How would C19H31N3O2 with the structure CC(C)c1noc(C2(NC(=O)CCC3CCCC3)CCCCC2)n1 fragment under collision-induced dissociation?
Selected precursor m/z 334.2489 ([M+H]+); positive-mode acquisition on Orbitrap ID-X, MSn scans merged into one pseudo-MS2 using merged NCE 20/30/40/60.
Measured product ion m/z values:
Abundant (>30%): m/z 98.0962 [C6H12N+]
Less abundant (5-30%): m/z 56.0494 [C3H6N+],79.0540 [C6H7+],81.0697 [C6H9+],160.0755 [C10H10NO+],193.1335 [C11H17N2O+],210.1601 [C11H20N3O+],334.2491 [C19H32N3O2+]
